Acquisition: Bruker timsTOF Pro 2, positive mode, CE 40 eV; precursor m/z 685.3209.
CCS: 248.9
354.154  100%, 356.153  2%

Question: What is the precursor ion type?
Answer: [2M+Na]+
Question: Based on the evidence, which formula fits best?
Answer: C16H21N5O3
Question: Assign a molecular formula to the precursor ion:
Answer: C32H42N10NaO6+
Question: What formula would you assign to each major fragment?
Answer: 354.154 C16H21N5NaO3+
